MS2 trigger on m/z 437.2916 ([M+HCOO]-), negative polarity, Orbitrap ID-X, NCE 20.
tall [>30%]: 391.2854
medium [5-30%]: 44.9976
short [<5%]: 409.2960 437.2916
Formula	C24H40O4
Class	Lipids and lipid-like molecules > Steroids and steroid derivatives > Bile acids, alcohols and derivatives
Np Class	Terpenoids > Steroids
Groups	carboxylic acid, alcohol, steroid-type tetracycle
Smiles	CC(CCC(=O)O)C1CCC2C3C(O)CC4CC(O)CCC4(C)C3CCC12C
Reported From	Homo sapiens
